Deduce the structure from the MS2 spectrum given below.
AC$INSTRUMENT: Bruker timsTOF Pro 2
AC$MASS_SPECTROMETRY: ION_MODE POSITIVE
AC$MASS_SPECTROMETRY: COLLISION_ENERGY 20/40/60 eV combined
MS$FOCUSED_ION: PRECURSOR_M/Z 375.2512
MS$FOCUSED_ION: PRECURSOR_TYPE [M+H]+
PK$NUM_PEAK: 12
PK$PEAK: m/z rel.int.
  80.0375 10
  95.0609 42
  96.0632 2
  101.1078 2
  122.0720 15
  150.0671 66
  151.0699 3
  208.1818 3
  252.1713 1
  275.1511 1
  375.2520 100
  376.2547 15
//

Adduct [M+H]+ -> M = 375.2512 - 1.0073 = 374.2439 Da
Candidate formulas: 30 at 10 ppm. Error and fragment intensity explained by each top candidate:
C16H31FN6O3 -0.7 ppm, 90%
C17H35N4O3P -2.0 ppm, 87%
C19H30N6O2 +2.4 ppm, 88%
C14H31ClN10 +4.7 ppm, 88%
C19H35FN2O2S +9.6 ppm, 88%
Fragments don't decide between C19H30N6O2 and C16H31FN6O3 here. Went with C19H30N6O2 (+2.4 ppm, RDBE 8).
Top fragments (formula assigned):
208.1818 C12H22N3+, loss of C7H9N3O2
150.0671 C7H8N3O+, loss of C12H23N3O
122.0720 C6H8N3+, loss of C13H23N3O2
95.0609 C5H7N2+, loss of C14H24N4O2
80.0375 C4H4N2+, loss of C15H27N4O2
Each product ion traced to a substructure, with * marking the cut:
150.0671 *C(=O)c1cnc(N(C)C)cn1
122.0720 *c1cnc(N(C)C)cn1
80.0375 *c1cnc(*)cn1
The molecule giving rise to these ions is CN1CCN(C(=O)CC2CCN(C(=O)c3cnc(N(C)C)cn3)CC2)CC1 (C19H30N6O2).
